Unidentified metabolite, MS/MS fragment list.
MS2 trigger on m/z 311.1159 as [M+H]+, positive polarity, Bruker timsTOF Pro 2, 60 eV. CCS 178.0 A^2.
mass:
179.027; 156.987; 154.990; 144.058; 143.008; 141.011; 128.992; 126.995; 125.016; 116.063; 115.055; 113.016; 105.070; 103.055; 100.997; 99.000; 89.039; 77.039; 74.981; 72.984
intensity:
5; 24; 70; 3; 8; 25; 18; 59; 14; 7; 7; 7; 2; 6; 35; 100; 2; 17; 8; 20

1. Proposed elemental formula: C15H19ClN2O3
2. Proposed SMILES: CCCOc1ccc(Cl)cc1C(=O)NCC1CCC(=O)N1
